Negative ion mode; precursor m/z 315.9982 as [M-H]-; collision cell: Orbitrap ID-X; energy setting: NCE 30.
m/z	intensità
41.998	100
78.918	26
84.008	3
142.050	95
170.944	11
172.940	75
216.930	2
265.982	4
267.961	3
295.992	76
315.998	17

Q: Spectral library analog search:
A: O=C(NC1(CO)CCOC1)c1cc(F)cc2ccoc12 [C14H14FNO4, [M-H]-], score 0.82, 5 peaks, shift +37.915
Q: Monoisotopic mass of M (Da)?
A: 317.0063
Q: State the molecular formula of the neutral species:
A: C12H13BrFNO3
Q: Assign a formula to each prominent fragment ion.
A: 295.992 C12H11BrNO3-, 142.050 C6H8NO3-, 41.998 CNO-
Q: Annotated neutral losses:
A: FH (hydrogen fluoride) to 295.992
Q: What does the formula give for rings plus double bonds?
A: 6
Q: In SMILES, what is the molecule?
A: O=C(NC1(CO)CCOC1)c1ccc(Br)cc1F
